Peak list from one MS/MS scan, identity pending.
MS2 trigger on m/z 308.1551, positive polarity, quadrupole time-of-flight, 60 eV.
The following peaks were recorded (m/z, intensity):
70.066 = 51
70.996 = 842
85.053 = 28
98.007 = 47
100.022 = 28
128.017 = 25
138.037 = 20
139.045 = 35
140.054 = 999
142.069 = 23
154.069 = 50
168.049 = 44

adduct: [M+H]+
formula: C14H21N5OS
smiles: CC(C)c1nc(CN2CCOCC2c2ncnn2C)cs1
